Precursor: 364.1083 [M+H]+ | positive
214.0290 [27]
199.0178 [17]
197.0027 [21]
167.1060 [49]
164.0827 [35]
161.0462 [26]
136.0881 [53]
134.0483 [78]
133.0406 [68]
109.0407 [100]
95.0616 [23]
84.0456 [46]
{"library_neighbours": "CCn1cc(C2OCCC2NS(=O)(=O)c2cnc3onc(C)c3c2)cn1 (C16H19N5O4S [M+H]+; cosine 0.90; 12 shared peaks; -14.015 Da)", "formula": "C15H17N5O4S", "precursor_ion": "C15H18N5O4S+", "smiles": "Cc1noc2ncc(S(=O)(=O)NC3CCOC3c3cnn(C)c3)cc12", "instrument": "Bruker timsTOF Pro 2", "collision_energy": "40 eV", "ccs": "188.2"}
